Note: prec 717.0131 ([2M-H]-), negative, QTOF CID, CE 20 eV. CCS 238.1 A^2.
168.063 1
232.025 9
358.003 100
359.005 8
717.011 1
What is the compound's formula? C14H11F2NO4S2. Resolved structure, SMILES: O=C(O)c1csc(S(=O)(=O)N2CCCc3c(F)cc(F)cc32)c1. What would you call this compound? 5-[(5,7-difluoro-1,2,3,4-tetrahydroquinolin-1-yl)sulfonyl]thiophene-3-carboxylic acid.
